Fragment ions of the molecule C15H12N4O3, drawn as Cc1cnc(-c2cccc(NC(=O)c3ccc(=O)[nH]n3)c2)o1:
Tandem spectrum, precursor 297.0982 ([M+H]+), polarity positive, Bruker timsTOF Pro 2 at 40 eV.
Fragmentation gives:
over 30%: [201.066; 175.087; 123.020]
5 to 30%: [158.061; 146.024; 118.030; 95.025]
up to 5%: [279.088; 251.081; 159.058; 132.069; 120.046]
